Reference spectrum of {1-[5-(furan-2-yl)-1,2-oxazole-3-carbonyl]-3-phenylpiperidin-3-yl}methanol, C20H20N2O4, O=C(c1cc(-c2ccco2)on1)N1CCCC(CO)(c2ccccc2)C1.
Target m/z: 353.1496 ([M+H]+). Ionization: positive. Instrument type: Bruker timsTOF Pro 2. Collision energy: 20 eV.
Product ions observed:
STRONG [over 30%]: 335.1394 [C20H19N2O3+]. MEDIUM [5 to 30%]: 91.0543 [C7H7+], 110.0604 [C6H8NO+], 129.0702 [C10H9+], 157.1019 [C12H13+], 163.0509 [C8H7N2O2+], 179.0461 [C8H7N2O3+], 191.0457 [C9H7N2O3+], 200.1077 [C13H14NO+], 267.1132 [C16H15N2O2+], 353.1501 [C20H21N2O4+]. WEAK [up to 5%]: 95.0129, 148.0401 [C8H6NO2+], 172.1126 [C12H14N+], 239.1184 [C15H15N2O+], 307.1436 [C19H19N2O2+].
CCS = 183.4
